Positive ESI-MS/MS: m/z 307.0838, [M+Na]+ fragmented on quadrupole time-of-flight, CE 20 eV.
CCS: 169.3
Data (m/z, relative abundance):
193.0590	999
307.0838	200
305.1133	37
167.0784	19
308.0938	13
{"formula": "C11H16N4O3S", "smiles": "Cc1csc(NC(=O)NCC2CCC(C(N)=O)O2)n1"}
